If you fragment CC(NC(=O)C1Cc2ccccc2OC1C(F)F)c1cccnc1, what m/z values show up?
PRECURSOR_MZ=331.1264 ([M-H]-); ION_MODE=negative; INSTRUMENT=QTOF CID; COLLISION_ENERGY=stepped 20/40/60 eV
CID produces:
	115.0553 = 43
	117.0349 = 53
	143.0505 = 999
	147.0555 = 36
	185.0484 = 50
	251.1195 = 78
	291.1144 = 190
	311.1208 = 321
CCS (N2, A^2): 177.1
